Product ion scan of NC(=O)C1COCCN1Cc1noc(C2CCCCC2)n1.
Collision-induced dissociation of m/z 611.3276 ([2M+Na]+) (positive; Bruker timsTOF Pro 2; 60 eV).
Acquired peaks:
-----
86.0606|60
115.0865|10
143.0812|35
165.0636|9
175.0827|3
207.0848|7
317.1590|100
-----
Collision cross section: 239.0
